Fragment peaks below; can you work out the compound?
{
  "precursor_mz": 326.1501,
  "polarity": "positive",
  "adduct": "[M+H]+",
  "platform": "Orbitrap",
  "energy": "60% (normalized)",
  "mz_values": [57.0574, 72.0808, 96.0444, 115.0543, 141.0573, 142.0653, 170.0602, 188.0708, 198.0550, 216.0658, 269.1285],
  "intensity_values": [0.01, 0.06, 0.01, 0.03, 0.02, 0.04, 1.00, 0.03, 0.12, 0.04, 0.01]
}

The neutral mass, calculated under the [M+H]+ assumption, is 326.1501 - 1.0073 = 325.1428 Da.
Even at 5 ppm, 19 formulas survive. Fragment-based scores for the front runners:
C9H21FN7O3P +0.2 ppm, 98%
C10H21ClFN7O2 -0.3 ppm, 93%
C18H19N3O3 +0.6 ppm, 100%
C11H19N9OS -1.5 ppm, 85%
C12H20N7O2P +3.7 ppm, 88%
Preferred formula C18H19N3O3 -- +0.6 ppm, RDBE 11, strongest fragment support.
Sub-formulas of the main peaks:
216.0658 C12H10NO3+, loss of C6H10N2
198.0550 C12H8NO2+, loss of C6H12N2O
170.0602 C11H8NO+, loss of C7H12N2O2
142.0653 C10H8N+, loss of C8H12N2O3
72.0808 C4H10N+, loss of C14H10N2O3
Fragments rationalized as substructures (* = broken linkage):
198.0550 *C(=O)c1cccc(Oc2ccccn2)c1
170.0602 *c1cccc(Oc2ccccn2)c1
72.0808 *CC(C)N(*)C
It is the C18H19N3O3 compound drawn as c1(Oc2ccccn2)cccc(C(=O)N2CC(=O)N(C)C(C)C2)c1.
